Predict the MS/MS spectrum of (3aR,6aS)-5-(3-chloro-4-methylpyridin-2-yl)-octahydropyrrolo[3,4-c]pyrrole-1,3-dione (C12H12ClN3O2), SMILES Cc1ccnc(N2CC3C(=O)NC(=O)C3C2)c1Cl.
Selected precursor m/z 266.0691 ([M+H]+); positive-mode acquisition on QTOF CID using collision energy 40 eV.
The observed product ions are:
m/z         intensidade atribuição
155.0374    100         C7H8ClN2+
143.0374    23          C6H8ClN2+
126.0111    16          C6H5ClN+
193.0527    11          C10H10ClN2+
124.0401    7           C6H6NO2+
94.0293     7           C5H4NO+
112.0398    4           C5H6NO2+
119.0608    3           C7H7N2+
Collision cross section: 154.2
